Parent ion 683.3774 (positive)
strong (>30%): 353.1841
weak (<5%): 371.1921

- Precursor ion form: [2M+Na]+
- Give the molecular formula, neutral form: C19H26N2O3
- Give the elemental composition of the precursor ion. C38H52N4NaO6+
- Which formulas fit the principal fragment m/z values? 353.1841 C19H26N2NaO3+
- Instrument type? Bruker timsTOF Pro 2
- Collision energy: stepped 20/40/60 eV
- Collision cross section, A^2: 270.0
